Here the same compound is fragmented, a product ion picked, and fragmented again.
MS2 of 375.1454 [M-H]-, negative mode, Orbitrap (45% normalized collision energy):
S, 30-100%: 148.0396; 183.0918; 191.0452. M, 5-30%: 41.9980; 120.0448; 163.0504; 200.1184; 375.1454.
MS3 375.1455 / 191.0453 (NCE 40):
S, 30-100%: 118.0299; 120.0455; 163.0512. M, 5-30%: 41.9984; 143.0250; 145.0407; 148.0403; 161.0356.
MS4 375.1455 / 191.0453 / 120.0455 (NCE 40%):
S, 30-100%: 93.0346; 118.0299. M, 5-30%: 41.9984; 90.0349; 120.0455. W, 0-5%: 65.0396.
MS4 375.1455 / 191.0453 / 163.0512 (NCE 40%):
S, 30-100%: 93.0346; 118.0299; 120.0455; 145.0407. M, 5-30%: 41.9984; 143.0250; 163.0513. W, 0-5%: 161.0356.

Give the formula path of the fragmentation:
C21H19N4O3-, minus C12H12N2 gives C9H7N2O3-, minus C2HNO2 gives C7H6NO-
C21H19N4O3-, minus C12H12N2 gives C9H7N2O3-, minus CO gives C8H7N2O2-
formula: C21H20N4O3
smiles: c1cccc2[nH]c(C3CCCCN3C(=O)c3ccc4c(c3)NC(=O)CO4)nc12
